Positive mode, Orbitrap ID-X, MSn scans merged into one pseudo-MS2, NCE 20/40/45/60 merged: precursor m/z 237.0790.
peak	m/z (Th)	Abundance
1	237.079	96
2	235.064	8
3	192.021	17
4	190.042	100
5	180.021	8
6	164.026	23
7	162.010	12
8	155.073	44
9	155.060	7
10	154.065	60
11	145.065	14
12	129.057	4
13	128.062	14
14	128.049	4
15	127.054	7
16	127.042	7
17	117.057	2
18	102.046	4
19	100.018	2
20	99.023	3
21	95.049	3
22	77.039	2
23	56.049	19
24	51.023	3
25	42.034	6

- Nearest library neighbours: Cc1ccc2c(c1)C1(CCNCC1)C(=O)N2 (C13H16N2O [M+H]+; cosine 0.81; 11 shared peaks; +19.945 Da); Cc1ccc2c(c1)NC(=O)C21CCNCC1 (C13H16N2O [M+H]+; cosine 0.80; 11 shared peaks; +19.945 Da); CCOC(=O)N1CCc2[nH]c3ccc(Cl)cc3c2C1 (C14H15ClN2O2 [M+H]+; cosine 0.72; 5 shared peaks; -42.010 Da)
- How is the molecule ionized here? [M+H]+
- Determine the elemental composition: C12H13ClN2O
- Determine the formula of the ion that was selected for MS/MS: C12H14ClN2O+
- Main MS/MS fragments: 190.042 C11H9ClN+, 164.026 C9H7ClN+, 155.073 C11H9N+, 154.065 C11H8N+, 56.049 C3H6N+
- Connectivity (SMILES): O=C1Nc2cc(Cl)ccc2C12CCNCC2
